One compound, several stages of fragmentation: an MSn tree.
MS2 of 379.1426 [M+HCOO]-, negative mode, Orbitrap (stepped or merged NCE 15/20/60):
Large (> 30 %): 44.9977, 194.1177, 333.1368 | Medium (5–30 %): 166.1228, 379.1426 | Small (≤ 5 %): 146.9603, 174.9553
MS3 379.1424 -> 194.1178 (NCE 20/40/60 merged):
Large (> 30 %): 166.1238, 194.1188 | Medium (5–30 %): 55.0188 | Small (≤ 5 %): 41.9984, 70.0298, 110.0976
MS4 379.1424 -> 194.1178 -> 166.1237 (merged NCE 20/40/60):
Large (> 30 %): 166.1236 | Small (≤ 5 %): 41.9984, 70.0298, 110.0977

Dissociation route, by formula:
C19H24ClN2O4- -(C8H8ClNO2)-> C11H16NO2- -(CO)-> C10H16NO-
1. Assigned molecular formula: C18H23ClN2O2
2. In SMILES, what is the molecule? CC1CCC(NC(=O)C2CC(=O)N(c3ccc(Cl)cc3)C2)CC1
